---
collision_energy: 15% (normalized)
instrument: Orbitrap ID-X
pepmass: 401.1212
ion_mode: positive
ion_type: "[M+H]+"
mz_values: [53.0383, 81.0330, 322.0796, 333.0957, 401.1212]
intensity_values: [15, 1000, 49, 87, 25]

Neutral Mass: 400.1147
Candidate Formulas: C20H15F3N4O2 (-2.0 ppm), C14H23ClF2N4O3S (-2.1 ppm), C11H23F3N2O8S (+3.0 ppm); 97 CHNOPSFCl formulas within 5 ppm
Formula: C20H15F3N4O2
Fragments: 333.0957 C16H12F3N4O+; 81.0330 C5H5O+
Rdbe: 14
Smiles: Cc1ccc(-c2cc(C(F)(F)F)n3nc(C(=O)NCc4ccco4)cc3n2)cc1
